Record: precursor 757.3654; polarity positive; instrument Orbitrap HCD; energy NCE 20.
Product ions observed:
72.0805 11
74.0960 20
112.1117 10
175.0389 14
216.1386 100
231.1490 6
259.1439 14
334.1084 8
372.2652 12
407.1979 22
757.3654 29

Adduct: [M+H]+
Monoisotopic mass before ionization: 756.3557
Give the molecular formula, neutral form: C42H52N4O7S
Annotate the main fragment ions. 407.1979 C24H27N2O4+; 372.2652 C22H34N3O2+; 259.1439 C15H19N2O2+; 216.1386 C14H18NO+; 175.0389 C10H7O3+; 112.1117 C7H14N+; 74.0960 C4H12N+; 72.0805 C4H10N+
Rings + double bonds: 19
Write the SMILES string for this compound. COc1ccc2cc(S(=O)(=O)NC(CC(=O)NC(Cc3ccc(CN4C(C)CCCC4C)cc3)C(=O)N(C)C(C)C)c3ccc4c(c3)OCO4)ccc2c1
